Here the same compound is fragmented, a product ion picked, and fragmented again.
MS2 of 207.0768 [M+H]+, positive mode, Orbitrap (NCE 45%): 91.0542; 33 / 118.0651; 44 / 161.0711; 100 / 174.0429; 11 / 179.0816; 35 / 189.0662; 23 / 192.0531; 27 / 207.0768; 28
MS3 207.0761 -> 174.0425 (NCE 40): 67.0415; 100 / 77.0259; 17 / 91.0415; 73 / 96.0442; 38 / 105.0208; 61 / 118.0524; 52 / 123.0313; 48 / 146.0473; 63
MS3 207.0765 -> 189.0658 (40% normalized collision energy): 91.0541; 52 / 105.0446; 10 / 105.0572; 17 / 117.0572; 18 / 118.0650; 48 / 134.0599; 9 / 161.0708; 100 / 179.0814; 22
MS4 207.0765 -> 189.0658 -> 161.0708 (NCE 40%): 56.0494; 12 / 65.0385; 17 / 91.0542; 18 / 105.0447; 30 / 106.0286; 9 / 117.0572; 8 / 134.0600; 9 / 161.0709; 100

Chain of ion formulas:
C10H11N2O3+ -(CH5O)-> C9H6N2O2+
C10H11N2O3+ -(H2O)-> C10H9N2O2+ -(CO)-> C9H9N2O+
Question: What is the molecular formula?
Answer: C10H10N2O3
Question: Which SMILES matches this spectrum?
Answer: O=C(O)c1cccc(N2CCNC2=O)c1
